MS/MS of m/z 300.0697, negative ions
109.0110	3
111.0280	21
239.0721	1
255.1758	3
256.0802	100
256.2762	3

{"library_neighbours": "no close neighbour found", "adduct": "[M-H]-", "neutral_mass": "301.0773", "candidate_formulas": "C16H15NO3S (-1.0 ppm), C8H17ClFN5O2S (-1.9 ppm), C8H11F4N5O3 (-9.4 ppm); 45 CHNOPSFCl formulas within 10 ppm", "formula": "C16H15NO3S", "fragments": "256.0802 C15H14NOS-, 111.0280 C6H7S-", "neutral_losses": "CO2 (carbon dioxide) to 256.0802", "smiles": "Cc1cc(C(=O)N2CC(C(=O)O)c3ccccc32)c(C)s1", "instrument": "Bruker timsTOF Pro 2", "collision_energy": "20/40/60 eV combined", "ccs": "198.0"}
